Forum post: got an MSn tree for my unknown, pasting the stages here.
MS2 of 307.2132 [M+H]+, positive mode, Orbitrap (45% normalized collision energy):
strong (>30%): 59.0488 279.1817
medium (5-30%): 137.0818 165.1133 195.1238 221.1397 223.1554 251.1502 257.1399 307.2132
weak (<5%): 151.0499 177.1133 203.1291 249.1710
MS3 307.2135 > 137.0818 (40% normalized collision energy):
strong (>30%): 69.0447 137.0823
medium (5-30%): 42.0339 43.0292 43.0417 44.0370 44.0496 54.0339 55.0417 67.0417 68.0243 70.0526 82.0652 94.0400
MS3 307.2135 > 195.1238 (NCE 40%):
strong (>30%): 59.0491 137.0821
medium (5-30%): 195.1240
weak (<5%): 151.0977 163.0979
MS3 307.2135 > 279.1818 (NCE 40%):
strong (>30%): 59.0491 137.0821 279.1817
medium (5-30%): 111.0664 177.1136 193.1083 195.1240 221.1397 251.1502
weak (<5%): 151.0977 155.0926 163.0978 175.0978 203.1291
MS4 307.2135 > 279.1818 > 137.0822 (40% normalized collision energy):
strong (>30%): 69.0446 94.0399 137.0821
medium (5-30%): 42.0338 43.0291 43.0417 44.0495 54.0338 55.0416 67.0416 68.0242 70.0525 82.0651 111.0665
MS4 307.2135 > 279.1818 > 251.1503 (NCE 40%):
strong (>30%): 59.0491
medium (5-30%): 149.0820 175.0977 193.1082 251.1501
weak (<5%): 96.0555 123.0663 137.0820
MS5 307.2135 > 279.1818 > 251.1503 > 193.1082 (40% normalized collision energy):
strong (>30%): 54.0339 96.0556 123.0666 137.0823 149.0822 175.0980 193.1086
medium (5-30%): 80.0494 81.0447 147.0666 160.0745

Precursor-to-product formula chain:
C16H27N4O2+ -(C10H18O2)-> C6H9N4+
C16H27N4O2+ -(C7H12O)-> C9H15N4O+
C16H27N4O2+ -(C2H4)-> C14H23N4O2+ -(C8H14O2)-> C6H9N4+
C16H27N4O2+ -(C2H4)-> C14H23N4O2+ -(C2H4)-> C12H19N4O2+ -(C3H6O)-> C9H13N4O+
- Best-fit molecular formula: C16H26N4O2
- Structure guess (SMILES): O1CCN(c2nnc(C3CCC3)n2CCOC)CC12CCC2
